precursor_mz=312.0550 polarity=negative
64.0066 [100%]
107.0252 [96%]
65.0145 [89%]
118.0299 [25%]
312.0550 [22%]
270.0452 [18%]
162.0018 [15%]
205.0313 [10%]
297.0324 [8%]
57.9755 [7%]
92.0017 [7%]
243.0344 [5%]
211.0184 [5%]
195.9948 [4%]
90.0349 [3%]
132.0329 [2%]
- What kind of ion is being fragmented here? [M-H]-
- Enter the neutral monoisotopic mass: 313.0633
- Which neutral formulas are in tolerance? C10H16FNO7S (-2.8 ppm), C14H11N5O2S (-3.4 ppm), C14H8F5N3 (-5.0 ppm); 30 CHNOPSFCl formulas within 5 ppm
- Elemental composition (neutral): C14H11N5O2S
- Report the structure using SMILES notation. COc1ccc(-c2nnc3sc(-c4cnoc4C)nn23)cc1
- Common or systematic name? methyl 4-[6-(5-methyl-4-isoxazolyl)[1,2,4]triazolo[3,4-b][1,3,4]thiadiazol-3-yl]phenyl ether
- MS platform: Orbitrap ID-X, MSn scans merged into one pseudo-MS2
- Collision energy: NCE 20/30/40/60 merged
